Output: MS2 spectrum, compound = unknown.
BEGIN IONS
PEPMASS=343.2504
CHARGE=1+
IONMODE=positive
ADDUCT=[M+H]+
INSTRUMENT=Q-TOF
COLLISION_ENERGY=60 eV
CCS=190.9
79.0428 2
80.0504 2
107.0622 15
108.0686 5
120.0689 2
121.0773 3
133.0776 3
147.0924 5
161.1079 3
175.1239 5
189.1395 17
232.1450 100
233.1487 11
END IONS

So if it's [M+H]+, the molecule itself is 343.2504 - 1.0073 = 342.2431 Da.
Mass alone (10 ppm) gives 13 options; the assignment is C20H30N4O, error +3.4 ppm, RDBE 8.
Working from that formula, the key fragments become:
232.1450 C13H18N3O+, loss of C7H13N
189.1395 C12H17N2+, loss of C8H14N2O
175.1239 C11H15N2+, loss of C9H16N2O
147.0924 C9H11N2+, loss of C11H20N2O
133.0776 C8H9N2+, loss of C12H22N2O
121.0773 C7H9N2+, loss of C13H22N2O
107.0622 C6H7N2+, loss of C14H24N2O
Match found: C20H30N4O / O=C(NCCC1CCN(c2ccncc2)CC1)N1CC2CCCC2C1
